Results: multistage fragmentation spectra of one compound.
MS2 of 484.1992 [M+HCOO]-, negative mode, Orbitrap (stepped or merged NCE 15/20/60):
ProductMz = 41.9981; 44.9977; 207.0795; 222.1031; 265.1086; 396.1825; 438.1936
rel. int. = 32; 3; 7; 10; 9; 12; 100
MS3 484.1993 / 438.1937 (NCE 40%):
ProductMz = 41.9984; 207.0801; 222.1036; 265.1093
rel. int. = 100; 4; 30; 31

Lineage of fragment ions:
C27H26N5O4-, minus CH2O2 gives C26H24N5O2-
{"formula": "C26H25N5O2", "smiles": "CC(=O)N1CCC(NC(=O)c2cc(-c3ccccc3)nc3c2c(C)nn3C)c2ccccc21"}
